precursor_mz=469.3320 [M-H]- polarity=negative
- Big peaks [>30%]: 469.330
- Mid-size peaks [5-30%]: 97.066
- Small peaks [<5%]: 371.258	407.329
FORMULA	C30H46O4
FRAGMENTS	371.258 C24H35O3-; 97.066 C6H9O-
CLASS	Prenol lipids / Triterpenoids
SMILES	CC(=CCCC(CO)C1CCC2(C)C3=C(CCC12C)C1(C)CCC(=O)C(C)(C)C1CC3)C(=O)O
INSTRUMENT	Orbitrap ID-X
COLLISION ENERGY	stepped or merged NCE 20/60
